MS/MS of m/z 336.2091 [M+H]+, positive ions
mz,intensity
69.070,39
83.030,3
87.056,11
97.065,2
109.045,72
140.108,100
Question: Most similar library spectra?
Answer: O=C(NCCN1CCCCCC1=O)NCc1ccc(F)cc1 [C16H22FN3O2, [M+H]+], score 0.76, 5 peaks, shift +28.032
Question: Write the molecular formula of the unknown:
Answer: C18H26FN3O2
Question: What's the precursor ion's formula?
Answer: C18H27FN3O2+
Question: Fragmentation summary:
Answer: 140.108 C8H14NO+; 109.045 C7H6F+; 87.056 C3H7N2O+; 69.070 C5H9+
Question: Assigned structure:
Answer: CC(Cc1ccccc1F)NC(=O)NCCNC(=O)C1CCCC1
Question: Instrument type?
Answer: Bruker timsTOF Pro 2
Question: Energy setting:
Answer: 60 eV
Question: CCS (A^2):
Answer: 183.9
